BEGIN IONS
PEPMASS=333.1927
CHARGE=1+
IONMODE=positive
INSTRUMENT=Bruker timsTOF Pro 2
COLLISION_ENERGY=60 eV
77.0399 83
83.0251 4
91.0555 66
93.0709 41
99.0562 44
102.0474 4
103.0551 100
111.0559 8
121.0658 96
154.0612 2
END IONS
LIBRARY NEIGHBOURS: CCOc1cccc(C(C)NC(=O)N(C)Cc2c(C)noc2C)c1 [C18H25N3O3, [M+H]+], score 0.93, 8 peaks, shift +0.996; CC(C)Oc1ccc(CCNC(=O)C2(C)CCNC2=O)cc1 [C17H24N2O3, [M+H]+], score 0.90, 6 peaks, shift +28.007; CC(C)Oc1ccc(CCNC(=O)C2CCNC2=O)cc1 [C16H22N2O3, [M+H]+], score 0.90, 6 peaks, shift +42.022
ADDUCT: [M+H]+
FORMULA: C17H24N4O3
PRECURSOR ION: C17H25N4O3+
FRAGMENTS: 121.0658 C8H9O+, 103.0551 C8H7+, 77.0399 C6H5+
GROUPS: urea, benzene ring
SMILES: C(C)(C)Oc1cccc(C(C)NC(=O)NCCc2nc(C)no2)c1
NAME: 3-[2-(3-methyl-1,2,4-oxadiazol-5-yl)ethyl]-1-{1-[3-(propan-2-yloxy)phenyl]ethyl}urea
